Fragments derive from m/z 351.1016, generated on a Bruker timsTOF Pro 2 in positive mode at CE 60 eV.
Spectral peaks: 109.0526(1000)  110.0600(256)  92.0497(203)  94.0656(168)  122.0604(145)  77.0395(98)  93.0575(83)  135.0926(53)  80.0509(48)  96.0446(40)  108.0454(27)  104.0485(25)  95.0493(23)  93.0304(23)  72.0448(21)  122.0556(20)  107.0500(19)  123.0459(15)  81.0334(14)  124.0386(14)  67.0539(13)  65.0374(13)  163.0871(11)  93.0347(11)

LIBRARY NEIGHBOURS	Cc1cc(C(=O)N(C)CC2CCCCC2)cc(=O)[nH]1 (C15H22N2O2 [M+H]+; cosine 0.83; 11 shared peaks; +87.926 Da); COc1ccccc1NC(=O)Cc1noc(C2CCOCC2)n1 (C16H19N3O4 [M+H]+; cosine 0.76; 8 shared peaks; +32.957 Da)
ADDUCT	[M+H]+
FORMULA	C16H18N2O5S
FRAGMENTS	122.0604 C7H8NO+; 110.0600 C6H8NO+; 109.0526 C6H7NO+; 94.0656 C6H8N+; 92.0497 C6H6N+
SMILES	CNC(=O)COc1cccc(NS(=O)(=O)c2cc(C)ccc2O)c1
